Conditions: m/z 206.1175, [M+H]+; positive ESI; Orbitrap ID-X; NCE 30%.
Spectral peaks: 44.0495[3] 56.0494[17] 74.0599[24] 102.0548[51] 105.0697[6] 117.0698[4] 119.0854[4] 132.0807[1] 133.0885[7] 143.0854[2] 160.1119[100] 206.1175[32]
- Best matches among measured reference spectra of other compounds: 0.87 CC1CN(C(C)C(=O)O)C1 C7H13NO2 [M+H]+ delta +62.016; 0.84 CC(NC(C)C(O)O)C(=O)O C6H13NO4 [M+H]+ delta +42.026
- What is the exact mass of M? 205.1103
- Identify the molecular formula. C12H15NO2
- Note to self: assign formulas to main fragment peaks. 160.1119 C11H14N+, 102.0548 C4H8NO2+, 74.0599 C3H8NO+
- Groups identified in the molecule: carboxylic acid; tertiary amine; benzene ring
- Predicted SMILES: CC(C(=O)O)N1CCc2ccccc2C1
